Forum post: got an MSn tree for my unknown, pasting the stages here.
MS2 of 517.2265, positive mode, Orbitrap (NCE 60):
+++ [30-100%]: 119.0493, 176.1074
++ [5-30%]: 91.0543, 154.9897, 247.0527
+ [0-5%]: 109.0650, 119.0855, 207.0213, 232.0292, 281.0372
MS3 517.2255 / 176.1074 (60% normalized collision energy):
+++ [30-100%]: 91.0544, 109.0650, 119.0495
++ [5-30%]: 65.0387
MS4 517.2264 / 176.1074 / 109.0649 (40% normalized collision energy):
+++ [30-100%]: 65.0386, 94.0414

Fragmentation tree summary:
C31H34ClN2O3+, minus C20H20ClNO2 gives C11H14NO+
ADDUCT: [M+H]+
FORMULA: C31H33ClN2O3
CLASS: Homoisoflavonoids / Homoisoflavones
SMILES: Cc1ccc(C(=O)N(CCCN)C(c2oc3cc(Cl)ccc3c(=O)c2Cc2ccccc2)C(C)C)cc1
